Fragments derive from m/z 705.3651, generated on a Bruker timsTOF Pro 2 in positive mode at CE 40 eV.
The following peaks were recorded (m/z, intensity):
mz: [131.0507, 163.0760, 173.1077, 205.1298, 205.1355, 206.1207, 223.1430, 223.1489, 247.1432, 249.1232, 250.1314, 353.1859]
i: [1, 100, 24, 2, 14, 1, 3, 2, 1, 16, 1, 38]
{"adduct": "[2M+H]+", "formula": "C21H24N2O3", "smiles": "COc1c(C)cc(C(=O)N2CCNC(=O)CC2c2ccccc2)cc1C", "name": "1-(4-methoxy-3,5-dimethylbenzoyl)-7-phenyl-1,4-diazepan-5-one"}
